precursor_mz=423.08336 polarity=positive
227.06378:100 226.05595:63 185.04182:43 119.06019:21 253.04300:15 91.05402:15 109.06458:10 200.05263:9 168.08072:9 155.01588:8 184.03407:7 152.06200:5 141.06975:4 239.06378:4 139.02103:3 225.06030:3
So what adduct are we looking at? [M+H]+. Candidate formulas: C14H20ClFN6O2S2 (-0.2 ppm), C22H18N2O3S2 (+0.5 ppm), C30H14OS (-1.1 ppm); 150 CHNOPSFCl formulas within 5 ppm. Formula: C22H18N2O3S2. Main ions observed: 253.04300 C14H9N2OS+; 227.06378 C13H11N2S+; 91.05402 C7H7+. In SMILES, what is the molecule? Cc1ccc(S(=O)(=O)CC(=O)Nc2nc(-c3ccc4ccccc4c3)cs2)cc1. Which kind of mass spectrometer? Orbitrap ID-X. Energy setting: NCE 60.
